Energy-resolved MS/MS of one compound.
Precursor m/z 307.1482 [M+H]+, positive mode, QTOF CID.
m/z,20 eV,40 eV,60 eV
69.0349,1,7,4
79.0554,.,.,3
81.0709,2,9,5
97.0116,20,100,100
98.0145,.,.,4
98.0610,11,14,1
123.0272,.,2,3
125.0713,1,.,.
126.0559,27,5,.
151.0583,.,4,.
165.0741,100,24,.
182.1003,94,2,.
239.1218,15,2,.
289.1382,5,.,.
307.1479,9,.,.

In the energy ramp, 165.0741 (C10H13S+) starts as the base peak and 97.0116 (C5H5S+) ends as it.
Fragments	239.1218 C12H19N2OS+; 182.1003 C10H16NS+; 165.0741 C10H13S+; 126.0559 C6H8NO2+; 98.0610 C5H8NO+; 97.0116 C5H5S+
Formula	C16H22N2O2S
Smiles	O=C(CNC(=O)C1CC1)NCC1(c2cccs2)CCCC1
